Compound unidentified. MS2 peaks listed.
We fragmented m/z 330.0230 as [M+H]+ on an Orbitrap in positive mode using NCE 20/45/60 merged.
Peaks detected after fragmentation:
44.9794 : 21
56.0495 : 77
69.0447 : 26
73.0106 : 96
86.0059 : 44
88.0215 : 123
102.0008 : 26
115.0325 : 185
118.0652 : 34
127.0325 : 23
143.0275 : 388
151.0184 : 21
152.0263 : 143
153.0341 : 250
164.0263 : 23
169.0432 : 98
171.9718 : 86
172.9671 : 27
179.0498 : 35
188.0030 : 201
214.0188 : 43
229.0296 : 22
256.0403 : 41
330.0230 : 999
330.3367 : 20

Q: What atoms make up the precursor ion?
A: C13H14Cl2N3OS+
Q: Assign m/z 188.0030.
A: C8H8Cl2N+
Q: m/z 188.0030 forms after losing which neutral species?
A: C5H6N2OS
Q: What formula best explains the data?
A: C13H13Cl2N3OS
Q: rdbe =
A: 8
Q: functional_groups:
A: aniline nitrogen, thioether, benzene ring, piperazine, aryl chloride
Q: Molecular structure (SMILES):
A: O=C1CSC(N2CCN(c3ccc(Cl)c(Cl)c3)CC2)=N1
